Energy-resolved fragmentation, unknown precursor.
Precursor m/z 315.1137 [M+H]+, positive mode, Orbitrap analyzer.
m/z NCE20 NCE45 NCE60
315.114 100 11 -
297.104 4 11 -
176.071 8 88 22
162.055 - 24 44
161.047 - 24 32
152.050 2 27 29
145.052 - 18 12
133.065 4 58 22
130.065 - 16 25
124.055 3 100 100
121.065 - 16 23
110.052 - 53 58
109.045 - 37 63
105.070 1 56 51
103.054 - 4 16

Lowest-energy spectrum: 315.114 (C17H16FN2O3+) on top. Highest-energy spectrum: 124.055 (C7H7FN+) on top.
Fragment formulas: 297.104 C17H14FN2O2+, 176.071 C10H10NO2+, 162.055 C9H8NO2+, 161.047 C9H7NO2+, 152.050 C8H7FNO+, 145.052 C9H7NO+, 133.065 C9H9O+, 130.065 C9H8N+. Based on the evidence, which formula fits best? C17H15FN2O3. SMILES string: O=C(COc1cccc2c1CCNC2=O)Nc1ccc(F)cc1.
